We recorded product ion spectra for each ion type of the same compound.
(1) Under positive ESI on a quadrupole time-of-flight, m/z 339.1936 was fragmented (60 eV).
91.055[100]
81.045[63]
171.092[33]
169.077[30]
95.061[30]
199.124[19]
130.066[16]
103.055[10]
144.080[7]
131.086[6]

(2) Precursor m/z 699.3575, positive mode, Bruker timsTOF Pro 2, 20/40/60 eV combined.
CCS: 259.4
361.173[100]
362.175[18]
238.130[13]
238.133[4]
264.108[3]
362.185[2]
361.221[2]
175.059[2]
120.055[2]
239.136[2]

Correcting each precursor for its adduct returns 338.1863 from 339.1936 as [M+H]+, 338.1841 from 699.3575 as [2M+Na]+.
{"formula": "C18H22N6O", "fragments": "from the [M+H]+ precursor, 199.124 C13H15N2+, 103.055 C8H7+, 95.061 C5H7N2+, 91.055 C7H7+, 81.045 C4H5N2+", "smiles": "O=C(NCc1cc[nH]n1)NCc1nccn1CCCc1ccccc1", "name": "1-{[1-(3-phenylpropyl)-1H-imidazol-2-yl]methyl}-3-[(1H-pyrazol-3-yl)methyl]urea"}
